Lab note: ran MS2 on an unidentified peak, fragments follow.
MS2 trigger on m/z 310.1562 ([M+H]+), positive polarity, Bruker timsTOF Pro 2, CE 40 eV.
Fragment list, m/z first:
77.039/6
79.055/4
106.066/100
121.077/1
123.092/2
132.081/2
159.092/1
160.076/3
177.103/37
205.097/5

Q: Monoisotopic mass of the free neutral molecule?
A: 309.1477
Q: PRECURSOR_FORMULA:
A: C18H20N3O2+
Q: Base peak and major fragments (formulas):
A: 177.103 C10H13N2O+; 106.066 C7H8N+; 77.039 C6H5+
Q: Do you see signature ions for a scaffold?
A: 77.039 = phenyl
Q: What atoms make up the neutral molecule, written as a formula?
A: C18H19N3O2
Q: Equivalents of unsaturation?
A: 11
Q: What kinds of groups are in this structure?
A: amide, lactam, benzene ring, pyridine
Q: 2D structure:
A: Cc1ccc(CNC(=O)C2CC(=O)N(c3ccccc3)C2)cn1
